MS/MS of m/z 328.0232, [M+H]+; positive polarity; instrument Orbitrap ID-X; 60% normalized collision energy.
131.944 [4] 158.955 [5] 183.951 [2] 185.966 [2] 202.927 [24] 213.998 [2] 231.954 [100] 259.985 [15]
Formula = C11H14BrN5S
Groups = thioether; imidazole; pyrimidine; aryl bromide
Smiles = CSc1ncc(Br)c(NCCCn2ccnc2)n1
